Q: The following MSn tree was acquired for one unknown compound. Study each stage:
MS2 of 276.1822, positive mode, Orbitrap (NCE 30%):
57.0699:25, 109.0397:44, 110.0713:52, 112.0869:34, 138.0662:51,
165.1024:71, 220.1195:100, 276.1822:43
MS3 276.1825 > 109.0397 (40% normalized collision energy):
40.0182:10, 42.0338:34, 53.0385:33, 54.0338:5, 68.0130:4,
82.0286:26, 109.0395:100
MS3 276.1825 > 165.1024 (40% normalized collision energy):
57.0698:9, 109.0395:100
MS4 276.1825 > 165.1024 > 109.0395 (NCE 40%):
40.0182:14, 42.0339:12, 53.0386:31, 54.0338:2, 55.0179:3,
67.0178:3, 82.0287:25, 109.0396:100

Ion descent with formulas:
C14H22N5O+ -(C9H17N3)-> C5H5N2O+
C14H22N5O+ -(C5H9N3)-> C9H13N2O+ -(C4H8)-> C5H5N2O+
Adduct:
[M+H]+
Write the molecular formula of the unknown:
C14H21N5O
What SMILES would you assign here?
CC(C)Cn1ncc(C(=O)N(C)c2cnn(C)c2)c1C
